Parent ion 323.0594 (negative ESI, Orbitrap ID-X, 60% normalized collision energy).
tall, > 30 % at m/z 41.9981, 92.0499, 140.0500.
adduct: [M-H]-
neutral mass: 324.0666
precursor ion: C18H12ClN2O2-
fragments: 140.0500 C10H6N-; 92.0499 C6H6N-; 41.9981 CNO-
diagnostic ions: 41.9981 = cyanate
formula: C18H13ClN2O2
rdbe: 13
groups: lactam; benzene ring; aryl chloride
smiles: O=C1NN(c2ccccc2)C(=O)C1=CC=Cc1ccccc1Cl
name: CPYPP
